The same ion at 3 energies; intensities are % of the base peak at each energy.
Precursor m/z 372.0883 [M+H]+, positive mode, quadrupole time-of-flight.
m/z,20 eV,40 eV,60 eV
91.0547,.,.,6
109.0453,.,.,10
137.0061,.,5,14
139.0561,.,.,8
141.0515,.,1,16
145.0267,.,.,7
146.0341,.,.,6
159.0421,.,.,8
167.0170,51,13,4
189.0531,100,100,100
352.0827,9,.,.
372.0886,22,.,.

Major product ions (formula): 189.0531 C9H8F3O+, 141.0515 C8H7F2+
Identify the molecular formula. C17H16F3NO3S
SMILES: COc1ccc(CNC(=O)c2cc3c(s2)CCOC3)c(C(F)(F)F)c1
